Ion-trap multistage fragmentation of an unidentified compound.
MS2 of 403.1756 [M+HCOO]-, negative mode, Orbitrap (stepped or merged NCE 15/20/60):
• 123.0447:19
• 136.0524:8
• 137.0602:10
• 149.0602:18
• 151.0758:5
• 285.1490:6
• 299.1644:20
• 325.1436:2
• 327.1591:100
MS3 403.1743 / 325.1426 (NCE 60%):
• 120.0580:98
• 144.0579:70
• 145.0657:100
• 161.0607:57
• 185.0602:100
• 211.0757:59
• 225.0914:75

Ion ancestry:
C22H27O7-, minus C2H6O3 gives C20H21O4-
{"formula": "C21H26O5", "smiles": "CC12C=CC(=O)C=C1CCC1C2C(=O)CC2(C)C1CCC2(O)C(=O)CO", "name": "prednisone"}
